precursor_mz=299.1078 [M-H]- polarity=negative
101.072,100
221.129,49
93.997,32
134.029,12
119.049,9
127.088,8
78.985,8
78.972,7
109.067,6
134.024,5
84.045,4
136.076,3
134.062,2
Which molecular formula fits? C13H20N2O4S
What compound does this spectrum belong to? 2-methanesulfonamido-2-methyl-N-(4,5,6,7-tetrahydro-1-benzofuran-4-yl)propanamide
Which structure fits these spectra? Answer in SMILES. CC(C)(NS(C)(=O)=O)C(=O)NC1CCCc2occc21
Which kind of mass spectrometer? Bruker timsTOF Pro 2
CE: 40 eV
CCS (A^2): 174.2
